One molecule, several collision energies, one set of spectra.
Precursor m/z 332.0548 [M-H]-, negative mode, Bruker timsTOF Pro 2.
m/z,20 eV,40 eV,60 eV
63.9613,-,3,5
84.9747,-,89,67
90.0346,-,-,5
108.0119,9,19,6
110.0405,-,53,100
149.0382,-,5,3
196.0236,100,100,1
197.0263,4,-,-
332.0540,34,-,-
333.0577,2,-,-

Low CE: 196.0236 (C9H7FNOS-) most intense. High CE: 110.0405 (C6H5FN-) most intense.
Fragments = 196.0236 C9H7FNOS-; 110.0405 C6H5FN-; 108.0119 C2H6NO2S-; 84.9747 C3HOS-
Formula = C12H16FN3O3S2
Smiles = CN(C)S(=O)(=O)N1CSCC1C(=O)Nc1ccc(F)cc1
Name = 3-(dimethylsulfamoyl)-N-(4-fluorophenyl)-1,3-thiazolidine-4-carboxamide
